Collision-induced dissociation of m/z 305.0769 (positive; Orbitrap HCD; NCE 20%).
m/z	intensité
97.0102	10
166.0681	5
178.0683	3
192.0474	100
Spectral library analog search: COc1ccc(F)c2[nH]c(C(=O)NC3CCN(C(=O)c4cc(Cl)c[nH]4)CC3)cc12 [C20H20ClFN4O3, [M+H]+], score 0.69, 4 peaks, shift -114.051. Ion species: [M+H]+. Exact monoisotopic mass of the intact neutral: 304.0704. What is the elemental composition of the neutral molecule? C15H16N2OS2. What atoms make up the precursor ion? C15H17N2OS2+. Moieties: amide; thiophene. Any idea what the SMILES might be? CCc1cc2c(cc(C(=O)NCc3cccs3)n2C)s1. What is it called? 2-ETHYL-4-METHYL-N-[(THIOPHEN-2-YL)METHYL]-4H-THIENO[3,2-B]PYRROLE-5-CARBOXAMIDE.
